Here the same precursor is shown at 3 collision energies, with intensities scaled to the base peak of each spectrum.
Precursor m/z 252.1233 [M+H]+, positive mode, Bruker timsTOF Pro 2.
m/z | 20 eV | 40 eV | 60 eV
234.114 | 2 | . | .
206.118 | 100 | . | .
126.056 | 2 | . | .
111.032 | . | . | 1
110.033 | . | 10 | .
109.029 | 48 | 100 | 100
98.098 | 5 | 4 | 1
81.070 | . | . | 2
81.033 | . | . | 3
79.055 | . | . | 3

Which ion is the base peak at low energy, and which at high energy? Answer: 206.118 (C12H16NO2+) and 109.029 (C6H5O2+), respectively.
Exercise: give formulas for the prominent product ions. 206.118 C12H16NO2+, 109.029 C6H5O2+
Deduce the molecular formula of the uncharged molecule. C13H17NO4
Can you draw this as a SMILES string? Cc1ccc(C(=O)NC2(C(=O)O)CCCCC2)o1
Which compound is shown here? 1-(5-methylfuran-2-amido)cyclohexane-1-carboxylic acid
